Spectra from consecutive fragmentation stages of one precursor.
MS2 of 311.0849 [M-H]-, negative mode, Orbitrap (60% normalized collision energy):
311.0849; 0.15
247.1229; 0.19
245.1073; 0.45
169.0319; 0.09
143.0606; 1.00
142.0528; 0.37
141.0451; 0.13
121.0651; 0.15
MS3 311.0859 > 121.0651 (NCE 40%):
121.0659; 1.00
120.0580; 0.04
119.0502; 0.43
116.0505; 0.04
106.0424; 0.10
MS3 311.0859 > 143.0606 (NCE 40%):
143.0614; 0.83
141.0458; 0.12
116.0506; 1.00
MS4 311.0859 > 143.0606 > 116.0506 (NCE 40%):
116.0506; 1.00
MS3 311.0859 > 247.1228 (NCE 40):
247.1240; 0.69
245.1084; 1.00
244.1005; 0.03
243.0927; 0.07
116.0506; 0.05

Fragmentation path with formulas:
C17H15N2O2S- -(C8H8O2S)-> C9H7N2- -(CHN)-> C8H6N-
- Composition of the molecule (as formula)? C17H16N2O2S
- Best-matching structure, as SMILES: Cc1ccc(S(=O)(=O)Nc2cnc3ccccc3c2)cc1C
